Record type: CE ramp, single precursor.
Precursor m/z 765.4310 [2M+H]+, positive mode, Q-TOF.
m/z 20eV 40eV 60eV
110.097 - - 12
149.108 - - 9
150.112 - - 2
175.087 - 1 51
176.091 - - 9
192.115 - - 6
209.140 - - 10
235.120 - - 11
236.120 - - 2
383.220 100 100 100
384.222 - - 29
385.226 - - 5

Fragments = 383.220 C20H27N6O2+; 235.120 C11H15N4O2+; 175.087 C10H11N2O+; 110.097 C7H12N+
Formula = C20H26N6O2
Smiles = [nH]1nc(C2C(C3CC3)CCN2C(=O)NCc2ccnc(C3CC3)c2)n(C)c1=O
